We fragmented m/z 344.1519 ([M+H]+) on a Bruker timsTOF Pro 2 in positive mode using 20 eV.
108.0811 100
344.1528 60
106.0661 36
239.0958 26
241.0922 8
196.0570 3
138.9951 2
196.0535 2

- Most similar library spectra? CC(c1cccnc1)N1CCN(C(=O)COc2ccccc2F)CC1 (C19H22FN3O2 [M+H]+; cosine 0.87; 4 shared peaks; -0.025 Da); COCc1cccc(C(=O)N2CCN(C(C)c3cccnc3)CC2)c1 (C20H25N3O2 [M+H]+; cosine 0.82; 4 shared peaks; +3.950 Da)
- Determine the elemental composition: C19H22ClN3O
- Calculated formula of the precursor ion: C19H23ClN3O+
- Which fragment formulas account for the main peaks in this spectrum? 239.0958 C12H16ClN2O+, 108.0811 C7H10N+, 106.0661 C7H8N+
- Write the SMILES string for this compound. C(c1cccnc1C)N1CCCN(C(=O)c2ccccc2Cl)CC1
